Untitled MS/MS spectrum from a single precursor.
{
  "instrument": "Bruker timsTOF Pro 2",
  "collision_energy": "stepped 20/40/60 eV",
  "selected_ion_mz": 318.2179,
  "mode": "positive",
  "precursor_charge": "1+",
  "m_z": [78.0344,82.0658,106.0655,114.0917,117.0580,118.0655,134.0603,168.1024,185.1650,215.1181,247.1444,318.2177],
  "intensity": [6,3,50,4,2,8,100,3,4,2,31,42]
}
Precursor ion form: [M+H]+. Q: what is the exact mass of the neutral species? 317.2103. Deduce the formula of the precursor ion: C18H28N3O2+. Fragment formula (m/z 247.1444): C14H19N2O2+. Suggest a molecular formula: C18H27N3O2. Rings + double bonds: 7. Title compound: 1-[(2S,4S)-4-methoxy-2-[(pyrrolidin-1-yl)methyl]pyrrolidin-1-yl]-3-(pyridin-2-yl)propan-1-one. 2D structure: COC1CC(CN2CCCC2)N(C(=O)CCc2ccccn2)C1.
